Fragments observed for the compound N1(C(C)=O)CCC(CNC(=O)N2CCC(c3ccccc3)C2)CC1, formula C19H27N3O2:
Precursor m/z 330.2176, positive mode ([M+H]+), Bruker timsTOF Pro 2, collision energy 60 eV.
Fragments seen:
m/z	相対強度	帰属
77.0386	37	C6H5+
91.0543	1000	C7H7+
98.0968	66	C6H12N+
103.0545	48	C8H7+
105.0332	36	C7H5O+
115.0545	86	C9H7+
116.0621	199	C9H8+
128.0618	36	C10H8+
129.0698	141	C10H9+
131.0858	404	C10H11+
141.1023	77	C7H13N2O+
146.0971	35	C10H12N+
Collision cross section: 183.3
